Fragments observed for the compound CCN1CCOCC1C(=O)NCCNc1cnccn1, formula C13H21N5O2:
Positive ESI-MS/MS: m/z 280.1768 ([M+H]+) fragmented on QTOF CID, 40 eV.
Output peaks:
84.0814 (17) = C5H10N+; 86.0971 (6) = C5H12N+; 114.0920 (100) = C6H12NO+
CCS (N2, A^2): 165.8
